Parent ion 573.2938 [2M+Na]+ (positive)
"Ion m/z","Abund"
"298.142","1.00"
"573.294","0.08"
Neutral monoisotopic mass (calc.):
275.1521
Deduce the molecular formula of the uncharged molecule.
C16H21NO3
Instrument:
Bruker timsTOF Pro 2
Energy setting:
20 eV
Collision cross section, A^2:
235.1
